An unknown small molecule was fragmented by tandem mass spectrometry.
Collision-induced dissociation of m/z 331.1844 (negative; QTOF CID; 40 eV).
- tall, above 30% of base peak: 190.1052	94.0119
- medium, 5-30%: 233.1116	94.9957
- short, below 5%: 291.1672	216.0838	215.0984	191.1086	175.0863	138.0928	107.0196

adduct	[M-H]-
neutral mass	332.1911
precursor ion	C16H25F2N2O3-
fragments	233.1116 C10H15F2N2O2-, 190.1052 C9H14F2NO-, 138.0928 C8H12NO-, 94.0119 C2H2F2NO-
formula	C16H26F2N2O3
rdbe	4
groups	amide; alcohol
smiles	NC(=O)CC1CCCN(C(=O)C(F)(F)C2(O)CCCCC2)CC1
